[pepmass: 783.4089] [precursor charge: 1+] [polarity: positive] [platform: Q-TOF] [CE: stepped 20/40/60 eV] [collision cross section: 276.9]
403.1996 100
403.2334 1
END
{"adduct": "[2M+Na]+", "neutral_mass": "380.2100", "formula": "C23H28N2O3", "fragments": "403.1996 C23H28N2NaO3+"}
